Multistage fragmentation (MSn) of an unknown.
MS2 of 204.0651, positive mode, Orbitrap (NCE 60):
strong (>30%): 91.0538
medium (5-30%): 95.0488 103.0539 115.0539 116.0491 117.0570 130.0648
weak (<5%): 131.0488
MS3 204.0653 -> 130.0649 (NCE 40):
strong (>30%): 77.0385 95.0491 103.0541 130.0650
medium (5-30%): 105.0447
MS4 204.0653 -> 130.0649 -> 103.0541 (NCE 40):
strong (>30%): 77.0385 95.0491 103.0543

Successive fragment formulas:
C11H10NO3+ -(C2H2O3)-> C9H8N+ -(CHN)-> C8H7+
Adduct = [M+H]+
Formula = C11H9NO3
Smiles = O=C(O)c1ncc(Cc2ccccc2)o1
